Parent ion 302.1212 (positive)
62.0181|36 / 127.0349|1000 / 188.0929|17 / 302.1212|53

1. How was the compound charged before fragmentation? [M+H]+
2. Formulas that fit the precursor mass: C15H13F2N5 (+0.1 ppm), C14H17F2NO4 (+4.5 ppm), C8H20ClN5O5 (-4.6 ppm); 16 CHNOPSFCl formulas within 5 ppm
3. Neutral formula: C15H13F2N5
4. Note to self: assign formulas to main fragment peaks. 127.0349 C7H5F2+
5. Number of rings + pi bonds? 11
6. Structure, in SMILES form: Fc1cccc(F)c1CNc1ncnc2c1ncn2C1CC1
7. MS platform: Orbitrap ID-X
8. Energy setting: NCE 45
